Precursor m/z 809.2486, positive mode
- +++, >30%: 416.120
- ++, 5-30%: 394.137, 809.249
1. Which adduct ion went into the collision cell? [2M+Na]+
2. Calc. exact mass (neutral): 393.1300
3. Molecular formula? C19H18F3N3O3
4. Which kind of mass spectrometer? Bruker timsTOF Pro 2
5. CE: 20 eV
6. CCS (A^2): 261.0
